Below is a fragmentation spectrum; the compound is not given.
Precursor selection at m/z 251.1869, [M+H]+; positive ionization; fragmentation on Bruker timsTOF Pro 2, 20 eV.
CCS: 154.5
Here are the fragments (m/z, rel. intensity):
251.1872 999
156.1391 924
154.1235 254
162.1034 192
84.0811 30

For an [M+H]+ ion, the uncharged species has mass 251.1869 - 1.0073 = 250.1796 Da.
We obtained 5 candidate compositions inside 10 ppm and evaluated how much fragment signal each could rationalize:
C13H22N4O +1.0 ppm, 100%
C10H23FN4O2 -3.5 ppm, 82%
C11H27N2O2P -5.6 ppm, 82%
C12H27ClN2O -6.3 ppm, 14%
C12H26O5 +6.4 ppm, 0%
Result: C13H22N4O explains the most MS/MS signal at +1.0 ppm, RDBE 5.
Explained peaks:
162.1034 C9H12N3+, loss of C4H11NO
156.1391 C9H18NO+, loss of C4H5N3
154.1235 C9H16NO+, loss of C4H7N3
84.0811 C5H10N+, loss of C8H13N3O; tetrahydropyridinium (piperidine type)
Q: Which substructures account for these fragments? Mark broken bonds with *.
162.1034 *CCC(CC*)Nc1cccnn1
156.1391 *C1CCN(CC(O)CC)CC1
154.1235 *C1CCN(CC(O)CC)CC1
84.0811 *C1CCN(*)CC1
Pretty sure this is CCC(O)CN1CCC(Nc2cccnn2)CC1 - formula checks out as C13H22N4O.
